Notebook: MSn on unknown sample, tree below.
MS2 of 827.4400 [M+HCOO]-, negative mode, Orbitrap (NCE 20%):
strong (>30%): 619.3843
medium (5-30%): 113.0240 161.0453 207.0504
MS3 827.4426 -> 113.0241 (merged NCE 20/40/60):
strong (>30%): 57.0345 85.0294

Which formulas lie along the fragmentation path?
C42H67O16- -(C37H62O13)-> C5H5O3-
Q: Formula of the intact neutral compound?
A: C41H66O14
Q: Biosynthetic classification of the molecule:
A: Terpenoids > Triterpenoids
Q: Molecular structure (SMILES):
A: CC1(C)CCC2(C(=O)OC3OC(CO)C(O)C(O)C3O)CCC3(C)C(=CCC4C5(C)CC(O)C(OC6OCC(O)C(O)C6O)C(C)(CO)C5CCC43C)C2C1
Q: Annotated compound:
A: 3-Ara-28-Glc-Bayogenin
